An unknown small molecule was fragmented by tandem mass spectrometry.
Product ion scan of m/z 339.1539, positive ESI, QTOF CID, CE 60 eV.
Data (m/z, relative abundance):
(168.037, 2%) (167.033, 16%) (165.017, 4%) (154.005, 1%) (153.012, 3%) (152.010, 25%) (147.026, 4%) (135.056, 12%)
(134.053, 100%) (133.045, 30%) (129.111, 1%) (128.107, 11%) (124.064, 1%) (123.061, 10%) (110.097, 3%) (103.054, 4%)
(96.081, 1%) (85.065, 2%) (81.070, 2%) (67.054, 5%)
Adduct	[M+H]+
Neutral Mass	338.1464
Fragments	152.010 C8H5FS+; 134.053 C9H7F+; 133.045 C9H6F+
Formula	C17H23FN2O2S
Groups	amide, alcohol, tertiary amine, thioether, benzene ring, aryl fluoride
Smiles	CN(CC(=O)NC1CCSc2c(F)cccc21)C1CCCC1O
